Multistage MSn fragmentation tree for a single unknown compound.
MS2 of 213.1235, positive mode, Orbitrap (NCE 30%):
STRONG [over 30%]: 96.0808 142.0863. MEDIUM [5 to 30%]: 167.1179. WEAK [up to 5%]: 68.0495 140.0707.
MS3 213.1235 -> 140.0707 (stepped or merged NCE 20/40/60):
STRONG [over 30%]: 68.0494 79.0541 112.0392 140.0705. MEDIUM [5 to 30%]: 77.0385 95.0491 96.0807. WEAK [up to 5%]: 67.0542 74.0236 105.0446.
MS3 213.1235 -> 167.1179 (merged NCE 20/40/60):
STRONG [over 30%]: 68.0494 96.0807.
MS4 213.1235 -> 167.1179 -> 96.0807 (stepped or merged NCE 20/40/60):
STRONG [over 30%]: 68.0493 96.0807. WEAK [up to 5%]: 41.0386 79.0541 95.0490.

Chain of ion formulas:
C10H17N2O3+ -(C3H7NO)-> C7H10NO2+
C10H17N2O3+ -(CH2O2)-> C9H15N2O+ -(C3H5NO)-> C6H10N+
adduct: [M+H]+
formula: C10H16N2O3
smiles: CCNC(=O)N1C2CCC(C2)C1C(=O)O
